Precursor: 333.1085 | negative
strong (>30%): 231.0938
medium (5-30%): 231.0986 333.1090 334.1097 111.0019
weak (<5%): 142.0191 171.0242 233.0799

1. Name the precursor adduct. [M-H]-
2. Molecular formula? C17H19FN2O2S
3. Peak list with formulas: 111.0019 C4H3N2S-
4. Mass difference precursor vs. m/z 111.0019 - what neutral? C13H15FO2
5. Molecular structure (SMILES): COCc1csc(NC(=O)C2(c3ccc(F)cc3)CCCC2)n1
6. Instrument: Bruker timsTOF Pro 2
7. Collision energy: 40 eV
8. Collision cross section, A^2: 182.3
